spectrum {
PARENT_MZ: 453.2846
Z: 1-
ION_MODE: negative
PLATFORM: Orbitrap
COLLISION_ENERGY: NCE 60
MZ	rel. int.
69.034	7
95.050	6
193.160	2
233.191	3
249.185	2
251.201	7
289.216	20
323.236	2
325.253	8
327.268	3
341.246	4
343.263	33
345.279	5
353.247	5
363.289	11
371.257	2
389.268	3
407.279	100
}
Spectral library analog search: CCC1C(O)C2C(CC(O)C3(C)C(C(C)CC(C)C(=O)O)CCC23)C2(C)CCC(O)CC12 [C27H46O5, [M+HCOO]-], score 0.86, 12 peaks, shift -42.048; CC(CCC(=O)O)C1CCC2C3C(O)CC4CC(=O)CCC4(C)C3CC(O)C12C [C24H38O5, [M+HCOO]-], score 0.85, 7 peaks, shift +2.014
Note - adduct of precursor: [M+HCOO]-
Formula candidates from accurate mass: C18H33FN10 (-2.4 ppm), C24H40O5 (-2.9 ppm), C20H36F4N4 (-3.0 ppm); 14 CHNOPSFCl formulas within 5 ppm
So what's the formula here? C24H40O5
Peak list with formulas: 407.279 C24H39O5-; 363.289 C23H39O3-; 343.263 C23H35O2-; 325.253 C23H33O-; 289.216 C19H29O2-
Which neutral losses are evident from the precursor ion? CH2O2 (formic acid from the adduct) to 407.279
Metabolite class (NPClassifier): Terpenoids; Steroids
Translate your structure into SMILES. CC(CCC(=O)O)C1CCC2C3C(O)CC4CC(O)CCC4(C)C3CC(O)C12C
What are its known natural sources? Homo sapiens, Caenorhabditis elegans
